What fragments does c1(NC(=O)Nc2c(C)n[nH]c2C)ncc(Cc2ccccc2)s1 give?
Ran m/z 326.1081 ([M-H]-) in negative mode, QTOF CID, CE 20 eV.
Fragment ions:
**dominant** 136.0511	189.0489
**intermediate** 97.9937
**minor** 326.1075
Collision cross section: 212.1
